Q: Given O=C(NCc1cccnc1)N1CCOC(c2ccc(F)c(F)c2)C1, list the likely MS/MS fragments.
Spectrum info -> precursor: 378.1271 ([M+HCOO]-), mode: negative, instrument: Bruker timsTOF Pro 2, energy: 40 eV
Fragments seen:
113.0220:3.0 (C6H3F2-)|127.0392:7.6|141.0127:6.5|141.0150:5.2|158.0610:100.0 (C10H8NO-)|168.0625:94.8 (C9H8F2N-)|169.0425:5.6|198.0726:32.2|198.0791:9.2
